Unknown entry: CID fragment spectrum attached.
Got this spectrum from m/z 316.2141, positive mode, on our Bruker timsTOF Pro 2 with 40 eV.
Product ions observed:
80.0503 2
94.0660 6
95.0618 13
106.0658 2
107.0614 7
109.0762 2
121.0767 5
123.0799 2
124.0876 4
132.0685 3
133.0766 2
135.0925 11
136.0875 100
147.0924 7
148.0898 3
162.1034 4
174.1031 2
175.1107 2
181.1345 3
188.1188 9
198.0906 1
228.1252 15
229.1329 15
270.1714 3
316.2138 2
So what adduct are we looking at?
[M+H]+
Which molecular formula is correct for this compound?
C17H25N5O
Detected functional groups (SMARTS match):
pyrrolidine, pyrazole, pyrimidine
Annotated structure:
CCOCC1CN(c2ncc(C)c(C)n2)CC1c1cnn(C)c1
